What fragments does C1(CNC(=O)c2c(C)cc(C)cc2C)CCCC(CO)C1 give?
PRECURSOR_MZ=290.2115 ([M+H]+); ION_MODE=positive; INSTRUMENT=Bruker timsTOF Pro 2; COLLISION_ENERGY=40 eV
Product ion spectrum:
mz,intensity
147.081,100
119.086,72
121.101,21
91.055,10
105.070,7
109.102,6
67.055,6
81.070,5
117.070,3
79.055,3
164.107,2
103.054,2
CCS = 175.0
